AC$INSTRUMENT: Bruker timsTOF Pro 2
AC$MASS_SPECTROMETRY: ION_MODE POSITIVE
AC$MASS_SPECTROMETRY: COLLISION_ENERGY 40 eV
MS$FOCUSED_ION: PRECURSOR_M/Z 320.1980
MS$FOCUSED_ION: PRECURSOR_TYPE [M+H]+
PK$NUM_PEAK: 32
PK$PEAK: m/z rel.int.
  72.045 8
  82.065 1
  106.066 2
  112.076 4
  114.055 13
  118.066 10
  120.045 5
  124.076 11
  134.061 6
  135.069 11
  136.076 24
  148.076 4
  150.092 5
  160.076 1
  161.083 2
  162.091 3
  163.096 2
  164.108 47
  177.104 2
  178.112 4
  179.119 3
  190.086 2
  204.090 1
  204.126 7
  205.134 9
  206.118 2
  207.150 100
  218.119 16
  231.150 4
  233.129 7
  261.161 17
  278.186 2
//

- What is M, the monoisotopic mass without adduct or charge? 319.1896
- Which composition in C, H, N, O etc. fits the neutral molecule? C17H25N3O3
- Which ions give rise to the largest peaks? 261.161 C15H21N2O2+, 218.119 C13H16NO2+, 207.150 C12H19N2O+, 164.108 C10H14NO+, 136.076 C8H10NO+, 135.069 C8H9NO+, 124.076 C7H10NO+, 114.055 C5H8NO2+
- SMILES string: CCOc1ccccc1N1CCN(C(=O)CCNC(C)=O)CC1
